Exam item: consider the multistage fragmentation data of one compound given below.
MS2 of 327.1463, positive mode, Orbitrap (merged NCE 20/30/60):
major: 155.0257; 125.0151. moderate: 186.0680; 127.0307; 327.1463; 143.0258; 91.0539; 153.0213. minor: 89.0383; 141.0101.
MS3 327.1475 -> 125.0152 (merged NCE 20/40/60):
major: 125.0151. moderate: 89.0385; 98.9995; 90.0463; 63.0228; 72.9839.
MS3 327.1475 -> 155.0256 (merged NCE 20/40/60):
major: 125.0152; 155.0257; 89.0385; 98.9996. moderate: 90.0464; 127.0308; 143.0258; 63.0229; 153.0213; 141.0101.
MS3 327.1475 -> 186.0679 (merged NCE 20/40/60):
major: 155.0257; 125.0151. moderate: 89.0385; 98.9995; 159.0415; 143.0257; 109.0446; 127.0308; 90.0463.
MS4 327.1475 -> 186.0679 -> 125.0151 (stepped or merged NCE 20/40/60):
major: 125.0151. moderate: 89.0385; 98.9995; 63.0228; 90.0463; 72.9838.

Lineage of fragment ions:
C16H24ClN2O3+ -(C9H18N2O3)-> C7H6Cl+
C16H24ClN2O3+ -(C8H16N2O2)-> C8H8ClO+
C16H24ClN2O3+ -(C7H11NO2)-> C9H13ClNO+ -(C2H7NO)-> C7H6Cl+
In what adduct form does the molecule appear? [M+H]+. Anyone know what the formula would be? C16H23ClN2O3. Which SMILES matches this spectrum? COc1ccc(Cl)cc1CN(C)C(=O)NC1CCCOCC1.
